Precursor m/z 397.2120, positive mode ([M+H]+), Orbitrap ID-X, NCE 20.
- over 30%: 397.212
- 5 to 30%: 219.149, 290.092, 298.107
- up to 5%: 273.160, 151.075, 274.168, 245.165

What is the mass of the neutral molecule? 396.2049
Empirical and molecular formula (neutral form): C23H28N2O4
Elucidated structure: C1(C)CCN(C(=O)c2cccc(NC(=O)C(C)Oc3ccccc3OC)c2)CC1
